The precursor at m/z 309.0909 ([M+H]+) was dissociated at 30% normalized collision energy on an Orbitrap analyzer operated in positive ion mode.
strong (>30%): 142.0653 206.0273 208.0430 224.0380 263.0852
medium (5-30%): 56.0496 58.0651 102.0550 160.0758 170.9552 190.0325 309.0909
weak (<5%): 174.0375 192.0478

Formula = C14H16N2O4S
Smiles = CN(C(C)C(=O)O)S(=O)(=O)c1cc(C)cc2cccnc12
